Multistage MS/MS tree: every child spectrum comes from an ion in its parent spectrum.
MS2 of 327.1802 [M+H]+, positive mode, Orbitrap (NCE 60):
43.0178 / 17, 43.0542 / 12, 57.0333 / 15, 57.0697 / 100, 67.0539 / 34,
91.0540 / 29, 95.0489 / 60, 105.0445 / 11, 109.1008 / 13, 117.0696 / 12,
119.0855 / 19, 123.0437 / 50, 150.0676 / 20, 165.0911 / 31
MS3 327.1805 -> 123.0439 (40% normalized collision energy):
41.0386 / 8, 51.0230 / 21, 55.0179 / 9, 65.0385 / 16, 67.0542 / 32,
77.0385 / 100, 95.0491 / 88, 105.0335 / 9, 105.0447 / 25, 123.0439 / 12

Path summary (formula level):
C17H27O6+ -(C10H20O4)-> C7H7O2+
Formula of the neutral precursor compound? C17H26O6
SMILES: CC(=O)OC1C=C(CO)C(=O)C(OC(=O)CC(C)C)C1C(C)C
